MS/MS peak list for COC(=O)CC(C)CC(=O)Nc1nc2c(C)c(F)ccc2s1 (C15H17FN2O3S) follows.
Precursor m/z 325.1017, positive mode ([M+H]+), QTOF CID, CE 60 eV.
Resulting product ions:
+++ [30-100%]: 73.0652 [C4H9O+] 141.0167 168.0160 [C7H5FN2S+] 183.0396 [C8H8FN2S+]
++ [5-30%]: 124.0566 150.0595 156.0288 181.0235 [C8H6FN2S+]
Collision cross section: 171.0
